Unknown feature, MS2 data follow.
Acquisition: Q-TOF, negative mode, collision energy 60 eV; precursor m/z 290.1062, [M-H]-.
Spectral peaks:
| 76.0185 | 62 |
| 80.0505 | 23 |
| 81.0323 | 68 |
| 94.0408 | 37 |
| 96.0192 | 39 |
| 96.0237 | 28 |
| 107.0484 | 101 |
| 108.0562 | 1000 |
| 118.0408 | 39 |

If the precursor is [M-H]-, then M = 290.1062 + 1.0073 = 291.1135 Da.
Even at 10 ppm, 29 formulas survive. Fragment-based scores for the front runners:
C14H18N3O2P -0.6 ppm, 100%
C13H14FN5O2 +1.1 ppm, 100%
C15H18ClN3O -1.2 ppm, 100%
C10H15F2N5O3 -2.8 ppm, 100%
C11H13F4N5 +9.5 ppm, 100%
Fragment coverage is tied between C13H14FN5O2 and C11H13F4N5; the assignment is C13H14FN5O2 (+1.1 ppm, RDBE 9).
So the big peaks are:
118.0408 C6H4N3-, loss of C7H9FN2O2
108.0562 C5H6N3-, loss of C8H7FN2O2
96.0192 C3H2N3O-, loss of C10H11FN2O
94.0408 C4H4N3-, loss of C9H9FN2O2
76.0185 C5H2N-, loss of C8H11FN4O2
Bond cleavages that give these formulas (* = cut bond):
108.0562 *CCC(*)c1ncn[nH]1
96.0192 *OC(*)c1ncn[nH]1
94.0408 *CC(*)c1ncn[nH]1
76.0185 *c1cccnc1*
The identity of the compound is c1n[nH]c(C2CCC(CNC(=O)c3ncccc3F)O2)n1, formula C13H14FN5O2.
